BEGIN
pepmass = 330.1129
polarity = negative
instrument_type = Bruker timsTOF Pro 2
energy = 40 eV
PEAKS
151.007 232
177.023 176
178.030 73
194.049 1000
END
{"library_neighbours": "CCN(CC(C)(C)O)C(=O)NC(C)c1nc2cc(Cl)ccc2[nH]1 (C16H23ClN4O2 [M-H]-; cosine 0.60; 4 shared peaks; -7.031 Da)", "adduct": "[M-H]-", "formula": "C16H18ClN5O", "fragments": "194.049 C9H9ClN3-, 177.023 C9H6ClN2-, 151.007 C7H4ClN2-", "smiles": "Cc1n[nH]c(C)c1CC(=O)NC(C)c1nc2cc(Cl)ccc2[nH]1"}
